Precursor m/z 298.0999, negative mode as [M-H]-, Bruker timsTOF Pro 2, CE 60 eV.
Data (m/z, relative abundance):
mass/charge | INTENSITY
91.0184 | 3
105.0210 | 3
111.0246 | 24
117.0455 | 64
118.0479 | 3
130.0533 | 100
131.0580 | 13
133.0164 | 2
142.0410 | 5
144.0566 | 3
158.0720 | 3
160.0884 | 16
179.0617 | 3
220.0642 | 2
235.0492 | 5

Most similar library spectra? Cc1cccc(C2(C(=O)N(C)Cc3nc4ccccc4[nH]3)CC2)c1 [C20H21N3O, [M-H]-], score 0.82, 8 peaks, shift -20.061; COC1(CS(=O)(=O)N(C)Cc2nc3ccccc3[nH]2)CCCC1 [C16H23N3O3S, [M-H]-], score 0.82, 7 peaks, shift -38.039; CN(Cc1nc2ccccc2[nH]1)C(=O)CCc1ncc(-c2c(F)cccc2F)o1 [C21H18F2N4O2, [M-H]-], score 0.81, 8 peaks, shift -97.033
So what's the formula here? C16H14FN3O2
Report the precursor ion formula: C16H13FN3O2-
Substructures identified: amide, phenol, benzene ring, imidazole, aryl fluoride
Structure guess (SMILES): CN(Cc1nc2ccccc2[nH]1)C(=O)c1ccc(O)cc1F
What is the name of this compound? N-[(1H-1,3-benzodiazol-2-yl)methyl]-2-fluoro-4-hydroxy-N-methylbenzamide
